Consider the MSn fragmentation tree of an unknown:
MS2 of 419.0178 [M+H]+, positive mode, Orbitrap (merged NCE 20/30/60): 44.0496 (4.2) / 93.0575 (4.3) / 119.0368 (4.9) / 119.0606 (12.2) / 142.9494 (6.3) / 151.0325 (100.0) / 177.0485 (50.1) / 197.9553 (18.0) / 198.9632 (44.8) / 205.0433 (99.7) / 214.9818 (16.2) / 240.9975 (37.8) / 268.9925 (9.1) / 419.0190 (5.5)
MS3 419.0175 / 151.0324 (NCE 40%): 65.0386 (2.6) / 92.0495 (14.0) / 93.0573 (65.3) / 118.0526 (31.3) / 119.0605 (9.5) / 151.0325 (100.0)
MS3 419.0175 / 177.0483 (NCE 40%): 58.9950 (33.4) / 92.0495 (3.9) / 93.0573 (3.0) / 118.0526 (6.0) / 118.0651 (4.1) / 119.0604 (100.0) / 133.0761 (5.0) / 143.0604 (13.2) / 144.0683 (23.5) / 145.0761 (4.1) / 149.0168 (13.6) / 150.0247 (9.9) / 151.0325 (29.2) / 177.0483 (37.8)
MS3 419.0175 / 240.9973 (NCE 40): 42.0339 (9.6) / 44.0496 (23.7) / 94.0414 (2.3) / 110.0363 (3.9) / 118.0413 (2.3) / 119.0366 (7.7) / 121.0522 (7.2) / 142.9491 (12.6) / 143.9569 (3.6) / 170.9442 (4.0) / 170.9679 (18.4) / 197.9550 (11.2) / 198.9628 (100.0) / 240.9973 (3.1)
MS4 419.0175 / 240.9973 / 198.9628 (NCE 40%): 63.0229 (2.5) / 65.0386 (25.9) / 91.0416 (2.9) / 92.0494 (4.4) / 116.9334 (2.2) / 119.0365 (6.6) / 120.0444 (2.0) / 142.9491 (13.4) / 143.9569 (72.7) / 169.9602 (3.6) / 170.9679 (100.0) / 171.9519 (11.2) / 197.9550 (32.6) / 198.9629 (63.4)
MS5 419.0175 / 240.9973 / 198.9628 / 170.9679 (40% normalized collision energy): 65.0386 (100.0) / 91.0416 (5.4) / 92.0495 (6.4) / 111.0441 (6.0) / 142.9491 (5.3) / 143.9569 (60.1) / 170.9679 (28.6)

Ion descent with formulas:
C17H16BrN4O2S+, minus C10H9BrN2O2 gives C7H7N2S+
C17H16BrN4O2S+, minus C8H7BrN2O2 gives C9H9N2S+
C17H16BrN4O2S+, minus C8H6N2OS gives C9H10BrN2O+, minus C2H4N gives C7H6BrNO+, minus CO gives C6H6BrN+
What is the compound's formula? C17H15BrN4O2S. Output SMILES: CC(Sc1nc2ccccc2[nH]1)C(=O)NN=Cc1cc(Br)ccc1O. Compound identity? KH7.
